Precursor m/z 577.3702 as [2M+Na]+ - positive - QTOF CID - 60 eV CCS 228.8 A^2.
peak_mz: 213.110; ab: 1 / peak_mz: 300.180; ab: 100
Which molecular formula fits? C14H23N5O
Which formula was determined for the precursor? C28H46N10NaO2+
Which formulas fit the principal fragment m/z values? 300.180 C14H23N5NaO+
Determine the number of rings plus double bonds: 6
